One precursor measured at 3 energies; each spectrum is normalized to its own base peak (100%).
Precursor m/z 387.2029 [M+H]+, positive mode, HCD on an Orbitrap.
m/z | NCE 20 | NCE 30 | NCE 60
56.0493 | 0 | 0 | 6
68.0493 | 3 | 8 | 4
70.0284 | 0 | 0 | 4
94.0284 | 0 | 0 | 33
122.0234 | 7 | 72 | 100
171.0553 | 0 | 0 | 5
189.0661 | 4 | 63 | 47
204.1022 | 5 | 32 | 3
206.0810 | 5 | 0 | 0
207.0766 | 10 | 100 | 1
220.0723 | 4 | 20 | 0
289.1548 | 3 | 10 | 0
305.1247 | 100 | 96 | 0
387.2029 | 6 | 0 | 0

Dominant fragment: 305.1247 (C14H17N4O4+) at low energy, 122.0234 (C6H4NO2+) at high energy.
Fragments	305.1247 C14H17N4O4+, 289.1548 C16H21N2O3+, 207.0766 C10H11N2O3+, 204.1022 C12H14NO2+, 189.0661 C10H9N2O2+, 122.0234 C6H4NO2+, 94.0284 C5H4NO+
Formula	C20H26N4O4
Smiles	CCc1nnc(C2CC(O)CN2C(=O)c2ccnc(OC3CCCCC3)c2)o1
